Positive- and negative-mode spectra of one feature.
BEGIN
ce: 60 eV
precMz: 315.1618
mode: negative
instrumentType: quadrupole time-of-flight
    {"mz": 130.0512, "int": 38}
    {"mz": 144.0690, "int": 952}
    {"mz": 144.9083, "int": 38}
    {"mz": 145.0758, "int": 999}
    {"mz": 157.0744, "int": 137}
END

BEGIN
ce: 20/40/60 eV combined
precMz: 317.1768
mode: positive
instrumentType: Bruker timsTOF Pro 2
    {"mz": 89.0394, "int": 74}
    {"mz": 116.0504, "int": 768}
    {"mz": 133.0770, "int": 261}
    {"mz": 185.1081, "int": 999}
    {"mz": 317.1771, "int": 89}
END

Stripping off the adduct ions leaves 316.1691 from 315.1618 as [M-H]-; 316.1695 from 317.1768 as [M+H]+.
From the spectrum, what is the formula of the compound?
C20H20N4
Fragment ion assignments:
from the [M-H]- precursor, 157.0744 C10H9N2-; 145.0758 C9H9N2-; 144.0690 C9H8N2-; 130.0512 C8H6N2-
Structure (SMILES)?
Cc1ccc2[nH]c(C3CCCN3Cc3ccc(C#N)cc3)nc2c1
